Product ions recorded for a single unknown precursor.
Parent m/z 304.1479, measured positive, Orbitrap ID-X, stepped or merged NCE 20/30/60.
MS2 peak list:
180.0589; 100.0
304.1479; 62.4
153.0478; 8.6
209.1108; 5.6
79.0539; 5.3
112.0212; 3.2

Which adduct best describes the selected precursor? [M+H]+. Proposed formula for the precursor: C16H22N3OS+. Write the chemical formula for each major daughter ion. 180.0589 C8H10N3S+; 79.0539 C6H7+. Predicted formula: C16H21N3OS. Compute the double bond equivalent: 8. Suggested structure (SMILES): C1(CCC(=O)Nc2nc3nc(C)cc(C)c3s2)CCCC1.
